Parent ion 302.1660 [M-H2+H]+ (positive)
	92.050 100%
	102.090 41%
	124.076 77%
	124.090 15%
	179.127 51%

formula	C17H22FN3O
fragments	124.076 C7H10NO+; 92.050 C6H6N+
smiles	Fc1ccc(C2(CNCc3cncn3C)CCOCC2)cc1
name	{[4-(4-fluorophenyl)oxan-4-yl]methyl}[(1-methyl-1H-imidazol-5-yl)methyl]amine
instrument	Bruker timsTOF Pro 2
collision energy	20/40/60 eV combined
ccs	164.2
